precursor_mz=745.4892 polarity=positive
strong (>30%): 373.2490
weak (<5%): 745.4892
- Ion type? [2M+H]+
- What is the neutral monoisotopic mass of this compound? 372.2413
- Assigned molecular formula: C22H32N2O3
- Formula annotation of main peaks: 373.2490 C22H33N2O3+
- Sum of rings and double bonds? 8
- Instrument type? Bruker timsTOF Pro 2
- Energy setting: 20 eV
- Collision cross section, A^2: 287.4
